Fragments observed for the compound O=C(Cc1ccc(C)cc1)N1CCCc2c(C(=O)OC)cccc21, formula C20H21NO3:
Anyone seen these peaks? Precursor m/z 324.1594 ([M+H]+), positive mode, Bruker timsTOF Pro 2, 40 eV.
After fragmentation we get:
105.071; 999
160.077; 635
164.071; 295
133.089; 233
120.081; 225
132.082; 211
192.102; 138
132.045; 93
CCS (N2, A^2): 180.4
